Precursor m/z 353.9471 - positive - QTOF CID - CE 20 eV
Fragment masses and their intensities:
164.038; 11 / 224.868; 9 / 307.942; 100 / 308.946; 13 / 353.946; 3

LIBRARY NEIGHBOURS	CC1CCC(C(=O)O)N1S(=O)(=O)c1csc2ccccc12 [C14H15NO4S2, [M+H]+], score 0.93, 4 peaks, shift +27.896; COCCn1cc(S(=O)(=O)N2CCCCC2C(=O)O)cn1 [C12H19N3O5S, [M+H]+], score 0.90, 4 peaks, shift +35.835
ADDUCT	[M+H]+
NEUTRAL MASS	352.9391
FORMULA	C10H12BrNO4S2
SMILES	CC1CCC(C(=O)O)N1S(=O)(=O)c1sccc1Br
